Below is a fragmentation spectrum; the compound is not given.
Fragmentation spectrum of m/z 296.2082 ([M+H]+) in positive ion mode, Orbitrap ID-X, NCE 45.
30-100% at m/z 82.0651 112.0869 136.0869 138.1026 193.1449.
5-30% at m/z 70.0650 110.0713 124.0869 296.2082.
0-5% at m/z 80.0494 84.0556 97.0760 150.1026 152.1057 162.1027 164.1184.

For [M+H]+ the neutral molecule weighs 296.2082 - 1.0073 = 295.2009.
Against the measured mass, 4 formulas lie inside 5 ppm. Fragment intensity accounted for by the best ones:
C14H25N5O2 +0.3 ppm, 100%
C9H26ClN9 +3.2 ppm, 3%
C11H26FN5O3 -3.5 ppm, 3%
C13H29NO6 +4.9 ppm, 0%
No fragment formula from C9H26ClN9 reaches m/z 193.1449, yet C14H25N5O2 explains it as C10H17N4+.
Formula C14H25N5O2 matches the most product ion signal (+0.3 ppm, 5 rings plus double bonds).
Product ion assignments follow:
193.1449 C10H17N4+, loss of C4H9NO2
138.1026 C7H12N3+, loss of C7H14N2O2
136.0869 C7H10N3+, loss of C7H16N2O2
124.0869 C6H10N3+, loss of C8H16N2O2
112.0869 C5H10N3+, loss of C9H16N2O2
110.0713 C5H8N3+, loss of C9H18N2O2
82.0651 C5H8N+, loss of C9H18N4O2
80.0494 C5H6N+, loss of C9H20N4O2
70.0650 C4H8N+, loss of C10H18N4O2
Proposed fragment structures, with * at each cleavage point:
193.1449 *CN1CCN(c2nccn2CC)CC1
112.0869 *N(*)c1nccn1CC
110.0713 *N(*)c1nccn1CC
Identity: 2-(4-(1-ethyl-1H-imidazol-2-yl)piperazin-1-yl)-N-(2-methoxyethyl)acetamide, C14H25N5O2, structure CCn1ccnc1N1CCN(CC(=O)NCCOC)CC1.
